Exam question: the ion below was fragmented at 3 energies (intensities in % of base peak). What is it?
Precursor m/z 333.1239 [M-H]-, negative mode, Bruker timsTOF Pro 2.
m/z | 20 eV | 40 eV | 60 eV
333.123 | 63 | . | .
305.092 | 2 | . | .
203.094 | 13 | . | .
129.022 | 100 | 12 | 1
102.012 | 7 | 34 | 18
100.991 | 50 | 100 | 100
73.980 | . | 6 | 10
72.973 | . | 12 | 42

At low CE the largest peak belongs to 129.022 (C5H6ClN2-); by high CE, 100.991 (C3H2ClN2-) is largest.
1. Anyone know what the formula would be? C15H19ClN6O
2. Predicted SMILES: CCn1ncc(Cl)c1C(=O)NCC1CCCN1c1cccnn1
